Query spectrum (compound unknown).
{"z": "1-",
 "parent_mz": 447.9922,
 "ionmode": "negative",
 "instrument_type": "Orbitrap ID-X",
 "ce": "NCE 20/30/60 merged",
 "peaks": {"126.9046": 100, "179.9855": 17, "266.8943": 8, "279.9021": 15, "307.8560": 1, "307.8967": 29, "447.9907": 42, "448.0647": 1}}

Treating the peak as [M-H]- leaves a neutral of 447.9922 + 1.0073 = 448.9995 Da.
Elemental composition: C15H17ClIN3O3, -1.9 ppm, RDBE 8.
Peak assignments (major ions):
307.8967 C8H4ClINO2-, loss of C7H12N2O
279.9021 C7H4ClINO-, loss of C8H12N2O2
266.8943 C6H3ClINO-, loss of C9H13N2O2
179.9855 C8H3ClNO2-, loss of C7H13IN2O
126.9046 I-, loss of C15H16ClN3O3; iodide
The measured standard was K-Ras(G12C) inhibitor 12 (C15H17ClIN3O3), SMILES C=CC(=O)N1CCN(C(=O)CNc2cc(I)c(Cl)cc2O)CC1.
